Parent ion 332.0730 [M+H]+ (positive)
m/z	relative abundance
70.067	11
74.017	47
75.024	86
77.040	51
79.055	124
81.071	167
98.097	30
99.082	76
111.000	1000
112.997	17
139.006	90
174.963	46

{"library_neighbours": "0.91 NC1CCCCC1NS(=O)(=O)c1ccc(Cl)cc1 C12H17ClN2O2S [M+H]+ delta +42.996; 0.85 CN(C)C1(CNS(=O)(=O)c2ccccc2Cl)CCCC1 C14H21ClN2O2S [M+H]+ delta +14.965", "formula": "C14H18ClNO4S", "fragments": "174.963 C6H4ClO2S+; 111.000 C6H4Cl+; 99.082 C6H11O+; 81.071 C6H9+; 79.055 C6H7+; 77.040 C6H5+; 75.024 C6H3+", "diagnostic_ions": "77.040 = phenyl", "smiles": "CC(NC(=O)CS(=O)(=O)c1ccc(Cl)cc1)C1CCCO1", "name": "2-(4-chlorobenzenesulfonyl)-N-[1-(oxolan-2-yl)ethyl]acetamide", "instrument": "Bruker timsTOF Pro 2", "collision_energy": "60 eV", "ccs": "172.8"}
